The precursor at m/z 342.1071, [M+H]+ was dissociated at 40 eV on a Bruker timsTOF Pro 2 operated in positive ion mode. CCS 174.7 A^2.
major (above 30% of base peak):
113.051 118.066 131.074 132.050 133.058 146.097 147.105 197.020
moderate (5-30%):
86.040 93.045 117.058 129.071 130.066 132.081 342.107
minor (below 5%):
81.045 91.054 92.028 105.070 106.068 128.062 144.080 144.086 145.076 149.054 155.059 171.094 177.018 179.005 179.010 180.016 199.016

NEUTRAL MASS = 341.1010
PRECURSOR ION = C15H18F2N3O2S+
FRAGMENTS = 147.105 C10H13N+; 133.058 C5H7F2N2+; 132.081 C9H10N+; 130.066 C9H8N+; 113.051 C5H6FN2+; 93.045 C5H5N2+; 91.054 C7H7+
DIAGNOSTIC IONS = 91.054 = benzyl/tropylium
FORMULA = C15H17F2N3O2S
RDBE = 8
GROUPS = aniline nitrogen; sulfonamide; benzene ring; pyrazole
SMILES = O=S(=O)(c1cnn(CC(F)F)c1)N1CCCCc2ccccc21
